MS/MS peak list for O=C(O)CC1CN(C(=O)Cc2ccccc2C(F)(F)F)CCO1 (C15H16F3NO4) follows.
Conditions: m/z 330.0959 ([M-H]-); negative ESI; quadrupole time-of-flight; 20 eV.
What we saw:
big peaks: 144.066 [C6H10NO3-],248.050. mid-size peaks: 159.042 [C8H6F3-],185.021,284.026,330.095 [C15H15F3NO4-]. small peaks: 129.000,270.077 [C15H12NO4-].
CCS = 182.2
